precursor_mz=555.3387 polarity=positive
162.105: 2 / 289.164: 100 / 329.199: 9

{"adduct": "[2M+Na]+", "formula": "C13H22N4O2", "smiles": "Cc1nnc(CN2CCCNC(=O)C2CC(C)C)o1", "instrument": "Bruker timsTOF Pro 2", "collision_energy": "20/40/60 eV combined", "ccs": "231.4"}
